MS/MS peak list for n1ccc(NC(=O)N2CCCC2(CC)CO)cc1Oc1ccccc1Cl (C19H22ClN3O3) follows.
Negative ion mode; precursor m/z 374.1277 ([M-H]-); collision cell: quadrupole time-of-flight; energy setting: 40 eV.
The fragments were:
strong [above 30% of base peak]: [126.9954 [C6H4ClO-] 219.0327 [C11H8ClN2O-]]
medium [5-30%]: [152.0275 176.0261 178.0074]
weak [below 5%]: [177.0214 209.0302]
